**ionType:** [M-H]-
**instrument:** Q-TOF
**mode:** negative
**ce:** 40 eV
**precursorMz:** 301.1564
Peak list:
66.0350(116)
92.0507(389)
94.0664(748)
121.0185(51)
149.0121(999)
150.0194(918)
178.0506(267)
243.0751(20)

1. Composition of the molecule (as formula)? C17H22N2O3
2. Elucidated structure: CCOc1ccc(NC(=O)C2(C#N)CCCC2)cc1OCC
